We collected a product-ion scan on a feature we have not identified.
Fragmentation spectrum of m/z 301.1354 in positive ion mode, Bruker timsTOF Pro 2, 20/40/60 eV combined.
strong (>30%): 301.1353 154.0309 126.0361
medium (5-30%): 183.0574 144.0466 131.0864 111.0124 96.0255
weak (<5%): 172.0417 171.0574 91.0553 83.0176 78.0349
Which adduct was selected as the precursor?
[M+H]+
Give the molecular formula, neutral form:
C17H17FN2O2
List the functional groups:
amide, methoxy, benzene ring, pyridine, pyrrolidine, aryl fluoride
Putative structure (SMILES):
COc1cnc(C(=O)N2CCC(c3ccccc3)C2)c(F)c1
